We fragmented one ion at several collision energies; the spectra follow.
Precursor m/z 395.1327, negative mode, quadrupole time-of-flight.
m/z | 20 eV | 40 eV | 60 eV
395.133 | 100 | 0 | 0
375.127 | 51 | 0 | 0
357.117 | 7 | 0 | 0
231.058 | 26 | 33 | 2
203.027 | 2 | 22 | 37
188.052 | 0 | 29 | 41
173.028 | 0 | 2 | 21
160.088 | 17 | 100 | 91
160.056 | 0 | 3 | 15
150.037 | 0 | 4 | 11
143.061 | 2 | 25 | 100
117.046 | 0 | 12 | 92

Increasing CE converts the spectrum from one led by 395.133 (C21H17F2N4O2-) to one led by 143.061 (C9H7N2-).
Adduct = [M-H]-
Formula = C21H18F2N4O2
Smiles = CC(NC(=O)CCc1ncc(-c2c(F)cccc2F)o1)c1nc2ccccc2[nH]1
